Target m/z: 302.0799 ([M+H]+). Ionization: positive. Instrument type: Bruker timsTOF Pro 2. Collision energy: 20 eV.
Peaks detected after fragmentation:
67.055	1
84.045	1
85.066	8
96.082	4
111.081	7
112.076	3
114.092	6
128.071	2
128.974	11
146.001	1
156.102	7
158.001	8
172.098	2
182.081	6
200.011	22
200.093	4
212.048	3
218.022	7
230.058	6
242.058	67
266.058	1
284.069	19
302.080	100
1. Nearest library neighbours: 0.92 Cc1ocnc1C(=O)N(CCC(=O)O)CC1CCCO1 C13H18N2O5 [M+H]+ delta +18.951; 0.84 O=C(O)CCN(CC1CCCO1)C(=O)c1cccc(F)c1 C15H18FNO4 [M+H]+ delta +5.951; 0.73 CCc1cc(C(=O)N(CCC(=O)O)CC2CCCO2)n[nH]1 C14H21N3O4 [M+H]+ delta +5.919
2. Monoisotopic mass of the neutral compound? 301.0717
3. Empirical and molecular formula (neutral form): C13H16ClNO5
4. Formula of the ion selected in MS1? C13H17ClNO5+
5. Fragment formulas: 284.069 C13H15ClNO4+, 242.058 C11H13ClNO3+, 200.011 C8H7ClNO3+, 158.001 C6H5ClNO2+, 128.974 C5H2ClO2+
6. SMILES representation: O=C(O)CCN(CC1CCCO1)C(=O)c1ccc(Cl)o1
